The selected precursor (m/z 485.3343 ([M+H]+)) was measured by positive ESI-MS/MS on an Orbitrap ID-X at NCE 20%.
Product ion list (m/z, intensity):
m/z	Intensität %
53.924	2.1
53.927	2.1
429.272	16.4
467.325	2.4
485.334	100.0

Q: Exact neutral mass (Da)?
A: 484.3274
Q: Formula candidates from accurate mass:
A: C17H44N10O4S (+0.5 ppm), C25H40N8O2 (-0.8 ppm), C22H46F2N4O3S (+2.4 ppm), C26H49N2O2PS (+3.7 ppm), C24H45ClN6O2 (-4.6 ppm); 38 CHNOPSFCl formulas within 5 ppm
Q: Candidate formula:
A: C25H40N8O2
Q: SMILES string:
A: C1CC(N2CCC(Nc3ncnc4cc(C(C)(C)C)nn34)C2=O)C(NC(C)=O)CC1NC(C)(C)C
